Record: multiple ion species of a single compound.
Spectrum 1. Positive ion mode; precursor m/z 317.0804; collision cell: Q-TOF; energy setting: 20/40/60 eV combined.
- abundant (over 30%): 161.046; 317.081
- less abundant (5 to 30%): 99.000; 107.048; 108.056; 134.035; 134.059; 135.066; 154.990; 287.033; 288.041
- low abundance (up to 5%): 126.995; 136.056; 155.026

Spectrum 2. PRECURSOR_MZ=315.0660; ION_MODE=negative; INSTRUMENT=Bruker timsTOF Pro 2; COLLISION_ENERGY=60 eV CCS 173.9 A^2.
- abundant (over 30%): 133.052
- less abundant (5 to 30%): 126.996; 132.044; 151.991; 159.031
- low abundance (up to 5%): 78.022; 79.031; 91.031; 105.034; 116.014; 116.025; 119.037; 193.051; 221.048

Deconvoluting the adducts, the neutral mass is 316.0731 from 317.0804 as [M+H]+; 316.0733 from 315.0660 as [M-H]-.
{"formula": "C15H13ClN4O2", "fragments": "from the [M-H]- precursor, 159.031 C7H3N4O-, 151.991 C7H3ClNO-, 133.052 C6H5N4-, 132.044 C8H6NO-, 126.996 C6H4ClO-", "smiles": "CCOc1cc(Cl)ccc1C(=O)Nc1ccc2nncn2c1"}
